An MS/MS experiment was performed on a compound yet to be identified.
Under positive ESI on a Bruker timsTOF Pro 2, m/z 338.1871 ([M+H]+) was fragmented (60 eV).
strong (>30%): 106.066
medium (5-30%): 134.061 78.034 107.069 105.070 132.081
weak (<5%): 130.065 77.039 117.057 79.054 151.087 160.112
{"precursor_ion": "C20H24N3O2+", "diagnostic_ions": "77.039 = phenyl", "formula": "C20H23N3O2", "smiles": "O=C1NCCCN(C(=O)CCc2ccccn2)C1Cc1ccccc1"}
